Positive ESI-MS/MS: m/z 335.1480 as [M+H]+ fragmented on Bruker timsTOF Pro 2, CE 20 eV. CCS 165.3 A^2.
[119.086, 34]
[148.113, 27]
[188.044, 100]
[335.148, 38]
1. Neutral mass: 334.1405
2. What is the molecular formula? C17H17F3N4
3. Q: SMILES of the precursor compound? Cc1cc(C)cc(CNCc2nnc3ccc(C(F)(F)F)cn23)c1
4. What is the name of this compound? [(3,5-dimethylphenyl)methyl]({[6-(trifluoromethyl)-[1,2,4]triazolo[4,3-a]pyridin-3-yl]methyl})amine
